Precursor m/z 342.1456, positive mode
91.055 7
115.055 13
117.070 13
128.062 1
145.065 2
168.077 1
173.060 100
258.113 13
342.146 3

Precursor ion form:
[M+H]+
Molecular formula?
C18H19N3O4
What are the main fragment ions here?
258.113 C15H16NO3+, 173.060 C11H9O2+, 117.070 C9H9+, 115.055 C9H7+
Tentative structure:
Cc1nnc(C2COCCN2C(=O)c2oc3c(C)cccc3c2C)o1
MS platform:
Bruker timsTOF Pro 2
CE:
20/40/60 eV combined
CCS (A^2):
181.8
